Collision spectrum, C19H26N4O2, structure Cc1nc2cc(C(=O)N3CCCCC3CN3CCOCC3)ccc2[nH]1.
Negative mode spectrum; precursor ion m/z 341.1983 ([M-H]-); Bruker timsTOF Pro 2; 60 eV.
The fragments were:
# Product m/z	RelativeIntensity
115.0307	106
130.0540	993
131.0624	32
144.0690	66
186.0666	58
197.0594	28
198.0672	110
212.0841	55
240.1148	999
254.1299	29
CCS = 186.6
